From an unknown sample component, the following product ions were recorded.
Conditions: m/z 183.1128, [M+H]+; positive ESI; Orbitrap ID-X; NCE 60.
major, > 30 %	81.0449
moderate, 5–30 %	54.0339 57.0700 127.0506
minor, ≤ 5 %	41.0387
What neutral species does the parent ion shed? C4H8 (butene) to 127.0506. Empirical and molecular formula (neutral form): C9H14N2O2. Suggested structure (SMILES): CC(C)(C)n1cc(CC(=O)O)cn1.
